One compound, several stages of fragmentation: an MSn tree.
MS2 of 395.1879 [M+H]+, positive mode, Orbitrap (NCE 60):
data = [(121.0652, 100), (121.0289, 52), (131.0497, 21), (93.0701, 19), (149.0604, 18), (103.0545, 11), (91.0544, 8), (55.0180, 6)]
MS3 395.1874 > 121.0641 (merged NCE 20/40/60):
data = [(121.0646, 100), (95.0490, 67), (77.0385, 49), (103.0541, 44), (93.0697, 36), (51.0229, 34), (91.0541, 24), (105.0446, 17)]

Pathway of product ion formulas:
C22H24FN4O2+ -(C14H15FN4O)-> C8H9O+
Formula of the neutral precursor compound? C22H23FN4O2. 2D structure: CCOc1ccccc1C(=O)N1CCN(c2nccn2-c2ccccc2F)CC1.
